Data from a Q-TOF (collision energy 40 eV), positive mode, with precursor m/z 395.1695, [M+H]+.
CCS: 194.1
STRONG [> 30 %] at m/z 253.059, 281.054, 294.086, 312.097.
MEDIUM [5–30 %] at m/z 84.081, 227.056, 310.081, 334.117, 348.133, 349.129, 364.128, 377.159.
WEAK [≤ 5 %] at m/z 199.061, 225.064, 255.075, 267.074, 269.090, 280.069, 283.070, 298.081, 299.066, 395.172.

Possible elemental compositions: C14H27N4O7P (+1.2 ppm), C13H29ClF2N4O3S (+1.3 ppm), C19H21F3N4O2 (+1.4 ppm), C15H23N8O3P (-2.2 ppm), C10H25ClF2N8O4 (-8.4 ppm); 120 CHNOPSFCl formulas within 10 ppm. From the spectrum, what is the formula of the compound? C19H21F3N4O2. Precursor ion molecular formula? C19H22F3N4O2+. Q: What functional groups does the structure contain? amide; secondary amine; benzene ring; piperidine; trifluoromethyl. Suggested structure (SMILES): Cc1cc(=O)c(C(=O)N(C)C2CCNCC2)nn1-c1cccc(C(F)(F)F)c1. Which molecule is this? N,6-dimethyl-4-oxo-N-(piperidin-4-yl)-1-[3-(trifluoromethyl)phenyl]-1,4-dihydropyridazine-3-carboxamide.
